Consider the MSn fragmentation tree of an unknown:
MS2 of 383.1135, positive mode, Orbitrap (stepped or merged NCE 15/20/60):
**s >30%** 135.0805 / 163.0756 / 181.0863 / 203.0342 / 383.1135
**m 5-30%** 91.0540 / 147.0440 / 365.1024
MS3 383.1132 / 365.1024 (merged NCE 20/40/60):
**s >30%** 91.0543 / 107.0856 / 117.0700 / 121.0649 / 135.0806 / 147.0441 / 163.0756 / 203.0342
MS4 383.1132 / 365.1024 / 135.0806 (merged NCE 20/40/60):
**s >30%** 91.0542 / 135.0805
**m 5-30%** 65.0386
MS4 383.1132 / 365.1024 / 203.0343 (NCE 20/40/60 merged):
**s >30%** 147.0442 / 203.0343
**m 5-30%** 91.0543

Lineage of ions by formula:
C21H19O7+, minus H2O gives C21H17O6+, minus C12H6O5 gives C9H11O+
C21H19O7+, minus H2O gives C21H17O6+, minus C10H10O2 gives C11H7O4+
{"adduct": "[M+H]+", "formula": "C21H18O7", "smiles": "CC1=CC(CC2(C)OC2COc2c3occc3cc3ccc(=O)oc23)OC1=O", "name": "2',3'-Epoxyindicolactone"}
